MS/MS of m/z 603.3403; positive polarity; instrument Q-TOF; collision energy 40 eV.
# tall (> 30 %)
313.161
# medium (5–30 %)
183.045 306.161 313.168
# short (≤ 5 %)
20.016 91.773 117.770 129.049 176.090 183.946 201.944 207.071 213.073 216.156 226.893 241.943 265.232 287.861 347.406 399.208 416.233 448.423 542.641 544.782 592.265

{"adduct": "[2M+Na]+", "neutral_mass": "290.1743", "formula": "C15H22N4O2", "name": "1-[(2-cyclopropylpyrimidin-5-yl)methyl]-2-(methoxymethyl)pyrrolidine-2-carboxamide", "smiles": "COCC1(C(N)=O)CCCN1Cc1cnc(C2CC2)nc1"}
